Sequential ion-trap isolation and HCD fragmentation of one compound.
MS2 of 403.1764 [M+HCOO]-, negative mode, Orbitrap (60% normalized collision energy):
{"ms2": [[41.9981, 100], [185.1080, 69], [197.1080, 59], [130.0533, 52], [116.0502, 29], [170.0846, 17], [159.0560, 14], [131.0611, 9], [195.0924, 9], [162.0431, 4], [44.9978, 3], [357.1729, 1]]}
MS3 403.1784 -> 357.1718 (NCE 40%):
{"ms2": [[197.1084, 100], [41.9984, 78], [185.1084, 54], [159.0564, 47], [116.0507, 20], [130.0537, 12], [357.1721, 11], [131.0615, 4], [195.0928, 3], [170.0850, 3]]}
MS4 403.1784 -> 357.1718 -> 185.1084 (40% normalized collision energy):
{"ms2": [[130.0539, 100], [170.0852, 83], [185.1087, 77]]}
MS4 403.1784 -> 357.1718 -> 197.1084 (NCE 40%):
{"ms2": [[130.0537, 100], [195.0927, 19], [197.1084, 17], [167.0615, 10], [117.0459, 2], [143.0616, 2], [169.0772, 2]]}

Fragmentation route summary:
C23H23N4O3- -(CH2O2)-> C22H21N4O- -(C10H8N2O)-> C12H13N2-
C23H23N4O3- -(CH2O2)-> C22H21N4O- -(C9H8N2O)-> C13H13N2-
1. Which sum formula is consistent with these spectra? C22H22N4O
2. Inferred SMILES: Cc1cc(C#N)ccc1C(=O)N1CCC(Cc2nc3ccccc3[nH]2)CC1
